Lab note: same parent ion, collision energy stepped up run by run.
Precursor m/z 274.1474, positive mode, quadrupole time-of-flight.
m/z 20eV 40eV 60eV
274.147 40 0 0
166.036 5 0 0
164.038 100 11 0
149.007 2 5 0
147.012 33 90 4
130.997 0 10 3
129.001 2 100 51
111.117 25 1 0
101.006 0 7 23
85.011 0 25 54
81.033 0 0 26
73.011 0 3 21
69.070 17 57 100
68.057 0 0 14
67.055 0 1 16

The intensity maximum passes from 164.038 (C5H10NO3S+) at low energy to 69.070 (C5H9+) at high energy.
By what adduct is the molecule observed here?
[M+H]+
Major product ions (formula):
164.038 C5H10NO3S+; 147.012 C5H7O3S+; 129.001 C5H5O2S+; 111.117 C8H15+; 101.006 C4H5OS+; 85.011 C4H5S+; 81.033 C5H5O+; 73.011 C3H5S+
Which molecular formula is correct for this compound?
C13H23NO3S
Molecular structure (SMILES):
O=C(NC1CCCCCCC1)C1CCS(=O)(=O)C1
What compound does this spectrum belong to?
N-cyclooctyl-1,1-dioxo-1lambda6-thiolane-3-carboxamide
